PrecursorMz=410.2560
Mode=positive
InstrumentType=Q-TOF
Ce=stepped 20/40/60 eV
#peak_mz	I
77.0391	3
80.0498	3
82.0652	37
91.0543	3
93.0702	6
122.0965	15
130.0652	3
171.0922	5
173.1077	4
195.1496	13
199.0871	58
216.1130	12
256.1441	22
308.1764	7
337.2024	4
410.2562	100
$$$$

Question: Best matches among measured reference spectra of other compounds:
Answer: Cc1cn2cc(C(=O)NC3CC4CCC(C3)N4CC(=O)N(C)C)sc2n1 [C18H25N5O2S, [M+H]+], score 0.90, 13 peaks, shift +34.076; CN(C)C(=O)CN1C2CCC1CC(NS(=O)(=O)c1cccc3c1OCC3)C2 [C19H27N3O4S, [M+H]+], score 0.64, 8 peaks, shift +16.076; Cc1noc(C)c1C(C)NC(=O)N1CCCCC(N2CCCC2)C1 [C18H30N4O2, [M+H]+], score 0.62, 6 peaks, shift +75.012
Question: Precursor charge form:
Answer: [M+H]+
Question: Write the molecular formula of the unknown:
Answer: C23H31N5O2
Question: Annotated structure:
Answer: c1cc(C(=O)NC2CC3CCC(C2)N3CC(=O)N(C)C)ccc1-n1nc(C)cc1C
